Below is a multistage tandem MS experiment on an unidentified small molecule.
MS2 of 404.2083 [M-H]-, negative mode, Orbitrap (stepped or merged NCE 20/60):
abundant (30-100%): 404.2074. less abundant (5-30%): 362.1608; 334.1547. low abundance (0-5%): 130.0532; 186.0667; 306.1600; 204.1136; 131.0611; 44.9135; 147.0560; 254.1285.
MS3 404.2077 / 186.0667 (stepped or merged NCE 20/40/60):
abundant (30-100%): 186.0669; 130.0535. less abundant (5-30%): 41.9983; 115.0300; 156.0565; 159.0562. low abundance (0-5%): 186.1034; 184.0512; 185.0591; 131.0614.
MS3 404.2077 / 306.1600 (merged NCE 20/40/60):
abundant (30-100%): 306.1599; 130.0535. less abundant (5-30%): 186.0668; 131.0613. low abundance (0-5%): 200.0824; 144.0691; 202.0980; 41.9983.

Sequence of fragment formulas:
C23H26N5O2-, minus C13H18N2O gives C10H8N3O-
Formula	C23H27N5O2
Smiles	CC(C)n1ncc2c1C(=O)CC1(CCN(C(=O)c3ccc4nc(C)[nH]c4c3)CC1)C2
